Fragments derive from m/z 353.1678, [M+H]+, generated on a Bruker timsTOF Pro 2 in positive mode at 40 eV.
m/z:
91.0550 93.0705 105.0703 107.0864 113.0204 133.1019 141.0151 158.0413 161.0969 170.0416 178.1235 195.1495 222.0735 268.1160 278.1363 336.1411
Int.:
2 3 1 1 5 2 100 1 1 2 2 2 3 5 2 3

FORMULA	C18H22F2N2O3
FRAGMENTS	336.1411 C18H20F2NO3+; 268.1160 C14H16F2NO2+; 141.0151 C7H3F2O+; 113.0204 C6H3F2+
SMILES	NC(=O)C1CCOC1CC1CCN(C(=O)c2cccc(F)c2F)CC1
